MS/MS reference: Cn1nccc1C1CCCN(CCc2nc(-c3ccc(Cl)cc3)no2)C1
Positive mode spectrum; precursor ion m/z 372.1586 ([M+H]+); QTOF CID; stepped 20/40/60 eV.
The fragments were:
+++, over 30%: 178.134
++, 5 to 30%: 70.066 / 95.061 / 109.076 / 135.092 / 372.159
